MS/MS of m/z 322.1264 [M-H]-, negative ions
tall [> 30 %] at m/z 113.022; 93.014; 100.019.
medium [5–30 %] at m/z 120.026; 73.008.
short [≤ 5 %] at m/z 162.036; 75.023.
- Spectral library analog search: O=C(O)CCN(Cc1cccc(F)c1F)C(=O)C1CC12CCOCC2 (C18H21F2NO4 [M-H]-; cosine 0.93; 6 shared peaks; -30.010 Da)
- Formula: C17H19F2NO3
- Tentative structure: O=C(O)CCN(Cc1cccc(F)c1F)C(=O)C1C2CCCC21
- Instrument: Bruker timsTOF Pro 2
- CE: 60 eV
- CCS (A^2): 186.2
